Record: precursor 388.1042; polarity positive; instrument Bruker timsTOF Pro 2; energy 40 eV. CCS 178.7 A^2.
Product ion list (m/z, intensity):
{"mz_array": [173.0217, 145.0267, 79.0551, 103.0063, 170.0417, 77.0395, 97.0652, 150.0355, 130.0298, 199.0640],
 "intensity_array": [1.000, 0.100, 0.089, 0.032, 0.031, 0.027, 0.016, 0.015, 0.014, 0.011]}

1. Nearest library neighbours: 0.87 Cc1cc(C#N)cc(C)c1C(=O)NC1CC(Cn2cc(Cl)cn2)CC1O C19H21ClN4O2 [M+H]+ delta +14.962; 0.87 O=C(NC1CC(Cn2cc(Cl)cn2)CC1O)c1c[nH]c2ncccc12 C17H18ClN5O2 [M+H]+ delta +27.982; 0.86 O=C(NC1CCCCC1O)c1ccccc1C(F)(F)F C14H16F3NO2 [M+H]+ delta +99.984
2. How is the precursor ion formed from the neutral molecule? [M+H]+
3. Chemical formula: C17H17ClF3N3O2
4. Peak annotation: 173.0217 C8H4F3O+; 145.0267 C7H4F3+; 103.0063 C3H4ClN2+
5. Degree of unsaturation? 9
6. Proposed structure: O=C(NC1CC(Cn2cc(Cl)cn2)CC1O)c1ccccc1C(F)(F)F
7. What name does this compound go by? rac-N-[(1R,2R)-4-[(4-chloro-1H-pyrazol-1-yl)methyl]-2-hydroxycyclopentyl]-2-(trifluoromethyl)benzamide
